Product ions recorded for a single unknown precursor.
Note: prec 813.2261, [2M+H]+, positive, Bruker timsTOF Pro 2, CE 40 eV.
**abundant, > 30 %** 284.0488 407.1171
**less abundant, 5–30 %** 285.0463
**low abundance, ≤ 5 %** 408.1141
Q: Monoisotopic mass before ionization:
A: 406.1100
Q: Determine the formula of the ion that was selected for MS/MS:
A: C42H37N8O6S2+
Q: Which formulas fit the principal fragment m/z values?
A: 407.1171 C21H19N4O3S+; 284.0488 C14H10N3O2S+
Q: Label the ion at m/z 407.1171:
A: C21H19N4O3S+
Q: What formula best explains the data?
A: C21H18N4O3S
Q: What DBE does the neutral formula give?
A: 15
Q: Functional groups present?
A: amide, methoxy, aniline nitrogen, benzene ring, thiazole, pyrimidine
Q: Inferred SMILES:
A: COc1ccc(NC(=O)c2ccc(NCc3cc(=O)n4ccsc4n3)cc2)cc1
